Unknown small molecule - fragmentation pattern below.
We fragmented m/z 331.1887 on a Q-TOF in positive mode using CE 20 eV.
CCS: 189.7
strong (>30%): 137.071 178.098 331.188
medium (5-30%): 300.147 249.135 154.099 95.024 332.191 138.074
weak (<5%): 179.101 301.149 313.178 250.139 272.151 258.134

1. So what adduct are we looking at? [M+H]+
2. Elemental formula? C16H22N6O2
3. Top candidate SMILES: n1(C(C)C)cc(C(=O)NC2CC(=O)N(C)C2c2ccnn2C)cn1
